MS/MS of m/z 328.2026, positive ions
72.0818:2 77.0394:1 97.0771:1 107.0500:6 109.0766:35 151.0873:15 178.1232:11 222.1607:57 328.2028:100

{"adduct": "[M+H]+", "candidate_formulas": "C13H31Cl2N5 (-1.0 ppm), C19H25N3O2 (+2.0 ppm), C14H31FNO4P (-6.6 ppm), C16H29N3O2S (-8.3 ppm); 27 CHNOPSFCl formulas within 10 ppm", "formula": "C19H25N3O2", "precursor_ion": "C19H26N3O2+", "fragments": "222.1607 C12H20N3O+; 178.1232 C11H16NO+; 151.0873 C8H11N2O+; 109.0766 C6H9N2+; 107.0500 C7H7O+", "groups": "amide, benzene ring, pyrazole", "smiles": "Cc1n[nH]c(C)c1CCC(=O)N1Cc2ccccc2OC(C)(C)C1", "instrument": "Bruker timsTOF Pro 2", "collision_energy": "stepped 20/40/60 eV", "ccs": "176.7"}
